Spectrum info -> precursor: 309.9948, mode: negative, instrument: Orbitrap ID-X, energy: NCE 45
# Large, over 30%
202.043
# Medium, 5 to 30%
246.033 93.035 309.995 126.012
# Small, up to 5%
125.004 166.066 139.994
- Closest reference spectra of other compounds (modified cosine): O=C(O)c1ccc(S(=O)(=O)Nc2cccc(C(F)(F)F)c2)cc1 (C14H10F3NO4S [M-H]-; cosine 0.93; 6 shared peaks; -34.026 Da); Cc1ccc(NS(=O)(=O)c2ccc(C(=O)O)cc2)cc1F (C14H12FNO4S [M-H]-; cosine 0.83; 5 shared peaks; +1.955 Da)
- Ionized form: [M-H]-
- State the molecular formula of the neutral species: C13H10ClNO4S
- Give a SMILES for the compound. O=C(O)c1ccc(S(=O)(=O)Nc2ccc(Cl)cc2)cc1
